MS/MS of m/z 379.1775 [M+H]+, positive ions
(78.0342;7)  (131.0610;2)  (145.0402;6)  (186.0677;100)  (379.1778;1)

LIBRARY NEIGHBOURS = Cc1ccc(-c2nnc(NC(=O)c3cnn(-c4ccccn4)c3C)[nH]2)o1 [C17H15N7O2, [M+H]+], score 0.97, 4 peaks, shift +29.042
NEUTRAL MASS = 378.1692
FORMULA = C21H22N4O3
PRECURSOR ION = C21H23N4O3+
FRAGMENTS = 186.0677 C10H8N3O+, 78.0342 C5H4N+
SMILES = CCOC(=O)C(Cc1ccccc1)NC(=O)c1cnn(-c2ccccn2)c1C
INSTRUMENT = Bruker timsTOF Pro 2
COLLISION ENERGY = stepped 20/40/60 eV
CCS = 192.2
